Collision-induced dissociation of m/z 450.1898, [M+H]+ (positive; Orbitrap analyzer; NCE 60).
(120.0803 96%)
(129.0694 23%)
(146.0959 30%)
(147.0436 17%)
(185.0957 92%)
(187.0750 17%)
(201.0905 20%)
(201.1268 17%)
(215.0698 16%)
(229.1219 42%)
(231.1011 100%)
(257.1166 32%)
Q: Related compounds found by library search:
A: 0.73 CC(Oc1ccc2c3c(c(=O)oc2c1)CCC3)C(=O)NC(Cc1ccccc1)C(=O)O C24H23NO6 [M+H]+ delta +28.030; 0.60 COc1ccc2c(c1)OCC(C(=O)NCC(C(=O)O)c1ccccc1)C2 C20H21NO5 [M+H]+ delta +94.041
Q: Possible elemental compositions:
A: C14H34Cl2N7O3P (-2.8 ppm), C26H27NO6 (-2.9 ppm), C17H35ClF2N3O2PS (-4.2 ppm); 86 CHNOPSFCl formulas within 5 ppm
Q: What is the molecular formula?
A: C26H27NO6
Q: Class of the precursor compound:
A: Carboxylic acids and derivatives / Amino acids, peptides, and analogues
Q: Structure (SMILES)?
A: Cc1c(OC(C)C(=O)NC(Cc2ccccc2)C(=O)O)ccc2c3c(c(=O)oc12)CCCC3
